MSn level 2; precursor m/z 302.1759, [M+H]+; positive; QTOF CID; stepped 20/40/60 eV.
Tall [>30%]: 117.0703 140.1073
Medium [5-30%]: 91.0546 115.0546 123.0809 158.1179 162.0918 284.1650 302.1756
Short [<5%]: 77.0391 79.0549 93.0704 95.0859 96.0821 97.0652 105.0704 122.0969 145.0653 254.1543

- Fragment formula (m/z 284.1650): C18H22NO2+
- Do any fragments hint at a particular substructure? 91.0546 = benzyl/tropylium
- what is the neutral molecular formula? C18H23NO3
- Note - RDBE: 8
- Structure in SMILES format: O=C(NC1CC(O)C12CCOCC2)C1Cc2ccccc2C1
